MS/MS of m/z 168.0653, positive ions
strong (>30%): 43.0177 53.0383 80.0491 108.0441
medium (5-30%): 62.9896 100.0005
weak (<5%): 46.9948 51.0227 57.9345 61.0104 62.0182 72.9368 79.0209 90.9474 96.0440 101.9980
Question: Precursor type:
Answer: [M+H]+
Question: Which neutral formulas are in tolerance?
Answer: C6H11F2NS (0.0 ppm), C8H9NO3 (-1.3 ppm)
Question: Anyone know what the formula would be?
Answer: C8H9NO3
Question: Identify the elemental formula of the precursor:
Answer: C8H10NO3+
Question: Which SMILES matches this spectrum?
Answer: Cc1oc(C2CC2)nc1C(=O)O
Question: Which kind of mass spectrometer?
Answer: Orbitrap ID-X
Question: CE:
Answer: NCE 60
